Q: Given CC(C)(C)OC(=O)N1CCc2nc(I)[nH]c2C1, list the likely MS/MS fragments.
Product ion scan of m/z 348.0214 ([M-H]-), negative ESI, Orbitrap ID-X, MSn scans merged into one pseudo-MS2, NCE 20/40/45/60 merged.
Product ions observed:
strong (>30%): 126.905 [I-] 218.942 [C5H4IN2-] 247.969 [C6H7IN3-]
medium (5-30%): 205.934 [C4H3IN2-] 348.022 [C11H15IN3O2-]
